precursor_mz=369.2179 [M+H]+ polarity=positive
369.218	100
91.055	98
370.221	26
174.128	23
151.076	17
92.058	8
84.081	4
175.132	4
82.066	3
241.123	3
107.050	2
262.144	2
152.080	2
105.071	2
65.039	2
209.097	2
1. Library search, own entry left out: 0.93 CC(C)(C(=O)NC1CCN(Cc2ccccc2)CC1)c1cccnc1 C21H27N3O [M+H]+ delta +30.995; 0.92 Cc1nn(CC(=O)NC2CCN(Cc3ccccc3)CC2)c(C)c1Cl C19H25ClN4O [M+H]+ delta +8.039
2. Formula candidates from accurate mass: C22H28N2O3 (+1.7 ppm), C17H28F4N2O2 (+5.2 ppm), C22H28F4 (-5.7 ppm), C15H33FN4OS2 (+7.2 ppm); 47 CHNOPSFCl formulas within 10 ppm
3. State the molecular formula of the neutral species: C22H28N2O3
4. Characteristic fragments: 107.050 = hydroxybenzyl, 91.055 = benzyl/tropylium, 84.081 = tetrahydropyridinium (piperidine type)
5. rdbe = 10
6. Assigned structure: COc1ccc(CC(=O)NC2CCN(Cc3ccccc3)CC2)cc1OC
7. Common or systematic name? N-(1-benzylpiperidin-4-yl)-2-(3,4-dimethoxyphenyl)acetamide
8. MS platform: Bruker timsTOF Pro 2
9. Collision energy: 20/40/60 eV combined
10. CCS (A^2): 195.8
